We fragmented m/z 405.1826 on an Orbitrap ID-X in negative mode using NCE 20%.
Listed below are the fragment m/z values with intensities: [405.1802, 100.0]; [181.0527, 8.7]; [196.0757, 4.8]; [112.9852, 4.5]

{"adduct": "[M-H]-", "formula": "C24H26N2O4", "class": "Carbazoles", "name": "carvedilol", "smiles": "COc1ccccc1OCCNCC(O)COc1cccc2[nH]c3ccccc3c12"}
